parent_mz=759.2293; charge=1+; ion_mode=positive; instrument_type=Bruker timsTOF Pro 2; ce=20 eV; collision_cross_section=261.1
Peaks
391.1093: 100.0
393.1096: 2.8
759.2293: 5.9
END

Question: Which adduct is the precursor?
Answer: [2M+Na]+
Question: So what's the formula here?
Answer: C20H20N2O3S
